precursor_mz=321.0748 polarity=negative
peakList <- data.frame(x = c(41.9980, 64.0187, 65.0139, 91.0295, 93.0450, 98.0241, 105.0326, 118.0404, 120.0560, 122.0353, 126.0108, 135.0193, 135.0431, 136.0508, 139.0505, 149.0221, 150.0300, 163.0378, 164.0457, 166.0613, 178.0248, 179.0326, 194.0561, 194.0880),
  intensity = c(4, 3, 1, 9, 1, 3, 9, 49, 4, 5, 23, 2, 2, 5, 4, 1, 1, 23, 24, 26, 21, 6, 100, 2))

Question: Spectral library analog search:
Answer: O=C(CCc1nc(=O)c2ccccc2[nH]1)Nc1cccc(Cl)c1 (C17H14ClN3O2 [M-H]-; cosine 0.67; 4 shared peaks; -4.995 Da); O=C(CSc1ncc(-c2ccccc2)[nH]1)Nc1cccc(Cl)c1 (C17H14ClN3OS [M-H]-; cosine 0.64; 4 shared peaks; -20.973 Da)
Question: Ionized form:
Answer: [M-H]-
Question: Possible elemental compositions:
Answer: C10H13F3N6OS (-0.9 ppm), C10H21F2O5PS (+1.7 ppm), C14H15ClN4O3 (-3.7 ppm); 44 CHNOPSFCl formulas within 5 ppm
Question: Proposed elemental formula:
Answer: C14H15ClN4O3
Question: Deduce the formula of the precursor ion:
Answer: C14H14ClN4O3-
Question: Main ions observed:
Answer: 194.0561 C8H8N3O3-; 166.0613 C7H8N3O2-; 164.0457 C7H6N3O2-; 126.0108 C6H5ClN-; 118.0404 C6H4N3-
Question: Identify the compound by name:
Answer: 2-[2-AMINO-4-(METHOXYMETHYL)-6-OXO-1,6-DIHYDROPYRIMIDIN-1-YL]-N-(4-CHLOROPHENYL)ACETAMIDE
Question: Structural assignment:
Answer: COCc1cc(=O)n(CC(=O)Nc2ccc(Cl)cc2)c(N)n1
Question: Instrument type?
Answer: Orbitrap ID-X
Question: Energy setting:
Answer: NCE 60
